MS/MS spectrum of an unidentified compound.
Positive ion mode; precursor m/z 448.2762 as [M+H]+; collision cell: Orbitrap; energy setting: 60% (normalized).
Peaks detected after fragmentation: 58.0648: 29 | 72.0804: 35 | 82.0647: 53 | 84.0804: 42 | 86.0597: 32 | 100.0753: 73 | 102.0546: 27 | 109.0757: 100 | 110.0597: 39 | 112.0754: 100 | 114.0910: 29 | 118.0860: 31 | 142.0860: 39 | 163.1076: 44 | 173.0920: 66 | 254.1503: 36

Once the [M+H]+ adduct is accounted for, M = 448.2762 - 1.0073 = 447.2689 Da.
Accurate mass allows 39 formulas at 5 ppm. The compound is C19H37N5O7 (-0.8 ppm, 4 rings plus double bonds).
Can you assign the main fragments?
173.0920 C7H13N2O3+, loss of C12H25N3O4
163.1076 C6H15N2O3+, loss of C13H23N3O4
112.0754 C6H10NO+, loss of C13H28N4O6
109.0757 C6H9N2+, loss of C13H29N3O7
100.0753 C5H10NO+, loss of C14H28N4O6
84.0804 C5H10N+, loss of C14H28N4O7
82.0647 C5H8N+, loss of C14H30N4O7
NPClassifier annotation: Carbohydrates; Polyols; Amino cyclitols
From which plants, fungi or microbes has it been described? Micromonospora inyonensis
Identity: sisomicin, C19H37N5O7, structure CNC1C(O)C(OC2C(N)CC(N)C(OC3OC(CN)=CCC3N)C2O)OCC1(C)O.
